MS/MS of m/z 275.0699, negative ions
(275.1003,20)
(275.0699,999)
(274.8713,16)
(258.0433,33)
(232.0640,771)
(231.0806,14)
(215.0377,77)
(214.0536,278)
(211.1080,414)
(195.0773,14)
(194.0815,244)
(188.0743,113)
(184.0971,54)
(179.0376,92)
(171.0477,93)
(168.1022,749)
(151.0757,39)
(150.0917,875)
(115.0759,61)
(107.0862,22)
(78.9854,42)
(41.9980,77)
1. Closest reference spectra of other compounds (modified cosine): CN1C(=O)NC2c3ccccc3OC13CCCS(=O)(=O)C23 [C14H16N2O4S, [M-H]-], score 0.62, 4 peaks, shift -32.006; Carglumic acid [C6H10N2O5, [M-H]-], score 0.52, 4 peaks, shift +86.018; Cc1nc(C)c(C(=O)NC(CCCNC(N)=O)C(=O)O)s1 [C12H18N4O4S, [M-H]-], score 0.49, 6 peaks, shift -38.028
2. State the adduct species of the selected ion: [M-H]-
3. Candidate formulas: C13H21ClS2 (-0.5 ppm), C12H13N4O2P (-1.6 ppm), C10H16N2O5S (-3.0 ppm), C6H12F4N6S (-3.1 ppm), C14H8N6O (+4.4 ppm); 23 CHNOPSFCl formulas within 5 ppm
4. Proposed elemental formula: C10H16N2O5S
5. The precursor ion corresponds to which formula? C10H15N2O5S-
6. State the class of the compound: Organoheterocyclic compounds > Biotin and derivatives
7. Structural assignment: O=C(O)CCCCC1C2NC(=O)NC2CS1(=O)=O
8. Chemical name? Biotin sulfone
9. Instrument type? Orbitrap ID-X
10. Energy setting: NCE 20
